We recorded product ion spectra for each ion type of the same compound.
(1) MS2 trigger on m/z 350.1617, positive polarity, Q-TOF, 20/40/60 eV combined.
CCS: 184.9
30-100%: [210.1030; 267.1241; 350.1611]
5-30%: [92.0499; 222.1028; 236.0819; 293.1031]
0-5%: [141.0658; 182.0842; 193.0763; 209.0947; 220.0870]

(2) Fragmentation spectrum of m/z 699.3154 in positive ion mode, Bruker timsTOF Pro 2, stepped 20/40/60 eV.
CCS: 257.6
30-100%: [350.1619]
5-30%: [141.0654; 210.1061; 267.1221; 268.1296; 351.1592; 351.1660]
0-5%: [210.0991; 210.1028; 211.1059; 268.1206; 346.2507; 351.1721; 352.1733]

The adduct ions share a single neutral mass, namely 349.1544 from 350.1617 as [M+H]+; 349.1541 from 699.3154 as [2M+H]+.
1. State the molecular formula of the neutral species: C19H19N5O2
2. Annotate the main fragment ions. from the [2M+H]+ precursor, 350.1619 C19H20N5O2+; 267.1221 C15H15N4O+; 210.1028 C13H12N3+; 141.0654 C6H9N2O2+
3. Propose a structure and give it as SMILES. O=C(CNC(=O)NC1CC1)Nc1cccc(-c2nc3ccccc3[nH]2)c1
